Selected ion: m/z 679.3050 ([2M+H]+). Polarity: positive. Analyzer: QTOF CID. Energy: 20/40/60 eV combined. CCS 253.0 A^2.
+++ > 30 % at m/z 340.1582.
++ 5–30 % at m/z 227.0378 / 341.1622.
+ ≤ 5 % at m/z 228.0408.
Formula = C17H25NO4S
Name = 1-[4-(2-methoxyethanesulfonyl)benzoyl]-2-(propan-2-yl)pyrrolidine
Smiles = COCCS(=O)(=O)c1ccc(C(=O)N2CCCC2C(C)C)cc1
